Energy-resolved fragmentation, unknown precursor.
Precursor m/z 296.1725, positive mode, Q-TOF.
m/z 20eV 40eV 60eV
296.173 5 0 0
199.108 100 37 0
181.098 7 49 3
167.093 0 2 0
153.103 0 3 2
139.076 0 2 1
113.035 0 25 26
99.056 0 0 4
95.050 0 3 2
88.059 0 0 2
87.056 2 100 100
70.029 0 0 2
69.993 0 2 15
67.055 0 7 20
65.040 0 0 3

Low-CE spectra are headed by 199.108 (C9H15N2O3+); high-CE spectra are headed by 87.056 (C3H7N2O+).
1. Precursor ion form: [M+H]+
2. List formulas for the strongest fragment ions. 199.108 C9H15N2O3+, 181.098 C9H13N2O2+, 113.035 C4H5N2O2+, 87.056 C3H7N2O+, 67.055 C5H7+
3. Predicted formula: C13H21N5O3
4. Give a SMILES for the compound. CCc1nncn1CCNC(=O)NC1CCC(C(=O)O)C1
5. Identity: rac-(1R,3S)-3-({[2-(3-ethyl-4H-1,2,4-triazol-4-yl)ethyl]carbamoyl}amino)cyclopentane-1-carboxylic acid
